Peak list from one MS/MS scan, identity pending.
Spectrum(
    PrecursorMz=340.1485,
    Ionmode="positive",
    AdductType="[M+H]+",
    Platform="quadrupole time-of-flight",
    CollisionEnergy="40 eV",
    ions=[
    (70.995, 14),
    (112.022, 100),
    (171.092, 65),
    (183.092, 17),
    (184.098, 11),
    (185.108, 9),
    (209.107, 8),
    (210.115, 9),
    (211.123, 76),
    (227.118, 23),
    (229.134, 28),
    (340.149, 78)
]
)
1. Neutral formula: C19H21N3OS
2. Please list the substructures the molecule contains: aniline nitrogen; benzene ring; pyridine; pyrrolidine; thiazole
3. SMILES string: Cc1cc(N2CCC(OCc3csc(C)n3)C2)c2ccccc2n1
